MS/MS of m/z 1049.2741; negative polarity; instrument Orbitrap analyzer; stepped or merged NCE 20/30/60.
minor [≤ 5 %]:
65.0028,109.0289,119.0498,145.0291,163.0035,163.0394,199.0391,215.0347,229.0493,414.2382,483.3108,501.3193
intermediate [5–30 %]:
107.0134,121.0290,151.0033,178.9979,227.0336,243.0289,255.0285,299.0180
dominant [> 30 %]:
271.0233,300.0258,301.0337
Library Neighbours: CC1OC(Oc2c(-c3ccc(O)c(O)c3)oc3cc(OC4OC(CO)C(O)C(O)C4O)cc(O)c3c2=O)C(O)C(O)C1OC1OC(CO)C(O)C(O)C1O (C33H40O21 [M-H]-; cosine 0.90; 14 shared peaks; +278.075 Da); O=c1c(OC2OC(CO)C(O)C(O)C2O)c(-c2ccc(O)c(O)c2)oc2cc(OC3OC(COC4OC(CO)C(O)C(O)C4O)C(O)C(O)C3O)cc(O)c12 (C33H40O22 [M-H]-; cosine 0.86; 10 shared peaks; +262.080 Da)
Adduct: [M-H]-
Formula: C47H54O27
Fragments: 301.0337 C15H9O7-, 300.0258 C15H8O7-, 299.0180 C15H7O7-, 271.0233 C14H7O6-, 255.0285 C14H7O5-, 151.0033 C7H3O4-, 145.0291 C9H5O2-, 107.0134 C6H3O2-
Diagnostic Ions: 163.0394 = coumarate; 151.0033 = flavonoid A-ring RDA ion (1,3A-)
Class: Flavonoids / Flavonoid glycosides
Groups: ester; phenol; alcohol; glycoside; benzene ring
Smiles: CC1OC(OCC2OC(Oc3c(-c4ccc(O)c(O)c4)oc4cc(O)cc(O)c4c3=O)C(OC(=O)C=Cc3ccc(O)cc3)C(OC3OCC(O)C(O)C3O)C2O)C(O)C(OC2OC(CO)C(O)C(O)C2O)C1O
Name: Camelliquercetiside A
